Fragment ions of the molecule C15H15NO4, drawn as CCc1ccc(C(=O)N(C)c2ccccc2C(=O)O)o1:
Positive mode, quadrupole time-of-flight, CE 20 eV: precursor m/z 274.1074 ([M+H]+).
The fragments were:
BEGIN PEAKS
pic 123.044 / 80
pic 134.060 / 100
pic 256.098 / 7
END PEAKS
CCS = 157.6
